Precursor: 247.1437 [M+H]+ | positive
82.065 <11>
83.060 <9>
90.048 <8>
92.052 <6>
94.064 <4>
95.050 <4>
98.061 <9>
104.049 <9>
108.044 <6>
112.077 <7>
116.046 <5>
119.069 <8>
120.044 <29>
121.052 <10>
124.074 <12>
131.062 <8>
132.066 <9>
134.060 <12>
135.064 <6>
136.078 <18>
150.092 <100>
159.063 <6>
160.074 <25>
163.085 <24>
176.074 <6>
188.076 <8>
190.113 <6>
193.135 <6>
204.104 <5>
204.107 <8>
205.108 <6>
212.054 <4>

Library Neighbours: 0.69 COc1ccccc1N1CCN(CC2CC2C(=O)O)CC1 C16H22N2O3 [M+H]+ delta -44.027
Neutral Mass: 246.1368
Candidate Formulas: C14H18N2O2 (-1.6 ppm), C7H15FN8O (+4.6 ppm), C12H23O3P (-8.4 ppm); 10 CHNOPSFCl formulas within 10 ppm
Formula: C14H18N2O2
Fragments: 204.104 C12H14NO2+; 160.074 C10H10NO+; 90.048 C7H6+; 83.060 C4H7N2+
Smiles: CCc1c(C(C)NCC(N)=O)oc2ccccc12
Instrument: Bruker timsTOF Pro 2
Collision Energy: 40 eV
Ccs: 155.6
